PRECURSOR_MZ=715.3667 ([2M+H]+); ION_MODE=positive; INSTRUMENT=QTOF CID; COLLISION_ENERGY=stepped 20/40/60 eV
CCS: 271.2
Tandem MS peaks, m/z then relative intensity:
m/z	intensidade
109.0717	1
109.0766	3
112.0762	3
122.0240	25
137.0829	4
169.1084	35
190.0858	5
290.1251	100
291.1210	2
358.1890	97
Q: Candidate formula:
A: C18H23N5O3
Q: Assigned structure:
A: COC1CN(C(=O)c2ccc(OC3CCCC3)nc2)CC1c1c[nH]nn1
Q: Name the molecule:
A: 2-(cyclopentyloxy)-5-[(3S,4S)-3-methoxy-4-(1H-1,2,3-triazol-4-yl)pyrrolidine-1-carbonyl]pyridine
